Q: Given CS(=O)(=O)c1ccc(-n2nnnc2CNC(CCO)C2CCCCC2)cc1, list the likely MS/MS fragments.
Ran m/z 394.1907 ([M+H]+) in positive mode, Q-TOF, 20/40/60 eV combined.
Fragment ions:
strong (>30%) | 126.1287 [C8H16N+] / 170.1545 [C10H20NO+]
medium (5-30%) | 81.0711 [C6H9+] / 95.0866 [C7H11+] / 394.1915 [C18H28N5O3S+]
weak (<5%) | 88.0769 [C4H10NO+] / 123.1177 [C9H15+] / 131.0610 / 209.0384 / 79.0553 [C6H7+]
